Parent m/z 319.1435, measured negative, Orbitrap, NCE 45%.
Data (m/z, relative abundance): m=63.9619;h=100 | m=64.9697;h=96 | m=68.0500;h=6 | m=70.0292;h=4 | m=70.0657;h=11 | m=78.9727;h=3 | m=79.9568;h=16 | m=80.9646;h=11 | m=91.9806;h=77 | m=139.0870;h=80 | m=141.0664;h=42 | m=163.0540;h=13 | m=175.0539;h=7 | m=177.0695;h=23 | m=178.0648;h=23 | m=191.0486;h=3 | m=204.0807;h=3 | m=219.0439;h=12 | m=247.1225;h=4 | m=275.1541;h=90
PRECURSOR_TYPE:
[M-H]-
Mass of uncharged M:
320.1518
Write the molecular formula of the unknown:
C12H24N4O4S
Assign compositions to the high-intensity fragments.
275.1541 C11H23N4O2S-, 64.9697 HO2S-, 63.9619 O2S-
Structure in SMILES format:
CC(C(=O)O)N1CCN(S(=O)(=O)N2CCN(C)CC2)CC1
